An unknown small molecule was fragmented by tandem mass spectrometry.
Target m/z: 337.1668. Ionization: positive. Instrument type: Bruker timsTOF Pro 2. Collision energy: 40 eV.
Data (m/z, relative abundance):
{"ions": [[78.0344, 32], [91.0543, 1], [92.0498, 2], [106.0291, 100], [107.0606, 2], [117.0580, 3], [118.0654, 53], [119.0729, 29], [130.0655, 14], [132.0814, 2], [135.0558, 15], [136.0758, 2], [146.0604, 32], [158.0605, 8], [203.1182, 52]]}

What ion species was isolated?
[M+H]+
Formula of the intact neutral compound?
C19H20N4O2
Q: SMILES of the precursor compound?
O=C(NCC1CC(=O)N(C2CC2)C1c1cccnc1)c1cccnc1
